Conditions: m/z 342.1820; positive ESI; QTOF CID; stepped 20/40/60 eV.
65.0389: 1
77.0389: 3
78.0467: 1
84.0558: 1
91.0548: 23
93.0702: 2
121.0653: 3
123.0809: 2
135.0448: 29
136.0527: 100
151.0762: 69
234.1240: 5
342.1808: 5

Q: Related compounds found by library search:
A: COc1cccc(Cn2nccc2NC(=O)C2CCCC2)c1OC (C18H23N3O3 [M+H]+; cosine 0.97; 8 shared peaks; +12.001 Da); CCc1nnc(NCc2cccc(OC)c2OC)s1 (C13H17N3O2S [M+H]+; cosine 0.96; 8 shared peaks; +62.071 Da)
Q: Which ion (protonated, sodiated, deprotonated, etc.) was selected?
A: [M+H]+
Q: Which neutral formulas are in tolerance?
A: C10H25FN7O3P (+2.0 ppm), C19H23N3O3 (+2.3 ppm), C13H25F2N3O5 (-4.4 ppm), C16H24F5NO (-9.0 ppm); 41 CHNOPSFCl formulas within 10 ppm
Q: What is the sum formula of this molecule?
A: C19H23N3O3
Q: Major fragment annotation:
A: 234.1240 C12H16N3O2+, 151.0762 C9H11O2+, 135.0448 C8H7O2+, 91.0548 C7H7+
Q: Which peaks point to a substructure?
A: 91.0548 = benzyl/tropylium; 77.0389 = phenyl
Q: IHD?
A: 10
Q: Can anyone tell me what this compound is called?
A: 2-(cyclopent-2-en-1-yl)-N-{1-[(2,3-dimethoxyphenyl)methyl]-1H-pyrazol-5-yl}acetamide
Q: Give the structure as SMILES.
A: COc1cccc(Cn2nccc2NC(=O)CC2C=CCC2)c1OC
